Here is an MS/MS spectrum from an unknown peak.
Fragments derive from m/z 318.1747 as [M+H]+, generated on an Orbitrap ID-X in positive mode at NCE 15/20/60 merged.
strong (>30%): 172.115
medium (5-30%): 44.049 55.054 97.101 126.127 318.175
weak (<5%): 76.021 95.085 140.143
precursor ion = C16H24N5S+
formula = C16H23N5S
rdbe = 8
groups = secondary amine; thioether; benzene ring
smiles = c1ccc(-n2nnnc2SCCNCC2CCCCC2)cc1
